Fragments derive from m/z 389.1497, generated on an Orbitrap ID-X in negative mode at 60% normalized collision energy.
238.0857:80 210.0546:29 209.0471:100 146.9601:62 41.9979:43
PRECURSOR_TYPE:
[M-H]-
Molecular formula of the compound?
C23H22N2O4
Best-matching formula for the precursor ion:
C23H21N2O4-
What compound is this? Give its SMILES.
CCN1C(=O)c2ccccc2Oc2ccc(C(=O)NC(C)Cc3ccco3)cc21
Common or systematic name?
10-ETHYL-N-[1-(2-FURYL)-2-PROPANYL]-11-OXO-10,11-DIHYDRODIBENZO[B,F][1,4]OXAZEPINE-8-CARBOXAMIDE
